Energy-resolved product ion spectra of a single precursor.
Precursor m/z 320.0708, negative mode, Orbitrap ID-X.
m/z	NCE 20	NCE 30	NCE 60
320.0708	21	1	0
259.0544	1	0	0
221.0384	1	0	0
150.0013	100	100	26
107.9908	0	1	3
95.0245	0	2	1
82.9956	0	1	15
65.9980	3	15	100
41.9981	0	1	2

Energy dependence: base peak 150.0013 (C7H4NOS-) at low CE -> 65.9980 (C3NO-) at high CE.
So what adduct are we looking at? [M-H]-
Neutral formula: C14H15N3O4S
Suggested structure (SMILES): NC(=O)C1(O)CCN(C(=O)c2cc(-c3cccs3)on2)CC1
